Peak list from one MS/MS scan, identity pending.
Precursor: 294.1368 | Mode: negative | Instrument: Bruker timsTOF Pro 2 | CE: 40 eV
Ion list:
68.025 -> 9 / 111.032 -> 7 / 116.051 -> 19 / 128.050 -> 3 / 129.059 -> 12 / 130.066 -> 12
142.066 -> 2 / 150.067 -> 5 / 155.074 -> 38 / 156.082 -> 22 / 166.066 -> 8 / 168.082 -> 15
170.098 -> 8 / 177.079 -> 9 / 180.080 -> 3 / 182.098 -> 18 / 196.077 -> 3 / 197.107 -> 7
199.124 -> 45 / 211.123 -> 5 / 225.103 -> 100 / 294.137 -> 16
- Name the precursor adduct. [M-H]-
- m/z 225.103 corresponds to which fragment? C14H13N2O-
- Neutral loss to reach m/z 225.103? C2H3N3
- Give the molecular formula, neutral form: C16H17N5O
- How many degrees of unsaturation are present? 11
- Structural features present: amide, benzene ring, indole, piperidine
- Output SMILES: O=C(c1c[nH]nn1)N1CCCCC1c1cc2ccccc2[nH]1
